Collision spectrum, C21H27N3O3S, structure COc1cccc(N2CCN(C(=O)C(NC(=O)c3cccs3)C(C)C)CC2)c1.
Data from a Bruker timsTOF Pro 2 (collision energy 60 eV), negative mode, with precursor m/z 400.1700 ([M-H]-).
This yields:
m/z  intensidad
82.9961  100
94.9948  8
120.9995  3
136.0768  3
149.0302  2
167.0814  2
